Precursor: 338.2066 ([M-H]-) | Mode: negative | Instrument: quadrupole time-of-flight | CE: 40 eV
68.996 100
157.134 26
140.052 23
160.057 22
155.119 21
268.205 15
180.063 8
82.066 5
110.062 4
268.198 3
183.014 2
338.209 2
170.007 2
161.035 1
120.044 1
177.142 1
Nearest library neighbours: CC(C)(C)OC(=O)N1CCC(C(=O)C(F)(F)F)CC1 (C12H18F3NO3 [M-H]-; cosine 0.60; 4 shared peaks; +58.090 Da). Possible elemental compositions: C15H28F3N3O2 (+1.5 ppm), C18H30FN3S (-1.7 ppm), C12H29N5O6 (+6.2 ppm), C14H34N3O2PS (+8.7 ppm), C11H24F3N9 (+9.4 ppm); 22 CHNOPSFCl formulas within 10 ppm. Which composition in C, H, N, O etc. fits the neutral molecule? C15H28F3N3O2. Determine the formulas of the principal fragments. 157.134 C8H17N2O-, 140.052 C7H7FNO-, 68.996 CF3-. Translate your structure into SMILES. CCC(C)C(NC(=O)N1CCN(CC(C)O)CC1C)C(F)(F)F. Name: 4-(2-hydroxypropyl)-2-methyl-N-(1,1,1-trifluoro-3-methylpentan-2-yl)piperazine-1-carboxamide.
